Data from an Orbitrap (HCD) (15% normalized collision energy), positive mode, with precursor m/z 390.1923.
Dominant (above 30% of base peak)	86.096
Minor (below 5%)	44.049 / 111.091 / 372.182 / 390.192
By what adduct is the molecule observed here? [M+H]+. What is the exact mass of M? 389.1852. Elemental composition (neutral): C22H23N5O2. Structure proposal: C(N)(CC(C)C)c1noc(-c2nn(Cc3ccccc3)c(=O)c3ccccc23)n1.
